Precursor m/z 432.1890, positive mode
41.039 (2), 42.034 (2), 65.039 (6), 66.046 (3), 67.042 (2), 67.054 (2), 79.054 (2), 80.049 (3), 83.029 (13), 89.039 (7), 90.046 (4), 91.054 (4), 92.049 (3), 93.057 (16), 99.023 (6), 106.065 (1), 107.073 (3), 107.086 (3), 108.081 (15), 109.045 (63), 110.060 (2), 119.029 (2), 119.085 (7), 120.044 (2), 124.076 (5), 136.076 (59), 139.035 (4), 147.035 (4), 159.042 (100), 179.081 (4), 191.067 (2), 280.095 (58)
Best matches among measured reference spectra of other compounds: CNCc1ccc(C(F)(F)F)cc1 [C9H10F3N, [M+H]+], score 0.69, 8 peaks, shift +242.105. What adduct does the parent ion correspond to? [M+H]+. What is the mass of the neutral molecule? 431.1821. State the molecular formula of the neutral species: C23H24F3N3O2. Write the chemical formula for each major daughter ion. 280.095 C15H13F3NO+, 159.042 C8H6F3+, 136.076 C8H10NO+, 124.076 C7H10NO+, 109.045 C7H6F+, 108.081 C7H10N+, 93.057 C6H7N+, 89.039 C7H5+. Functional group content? amide; benzene ring; pyridine; trifluoromethyl. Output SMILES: Cc1cc(C)c(CNC(=O)c2c(C)cn(Cc3ccc(C(F)(F)F)cc3)c2C)c(=O)[nH]1. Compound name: DM-01. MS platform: Orbitrap ID-X, MSn scans merged into one pseudo-MS2. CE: merged NCE 20/30/40/60.
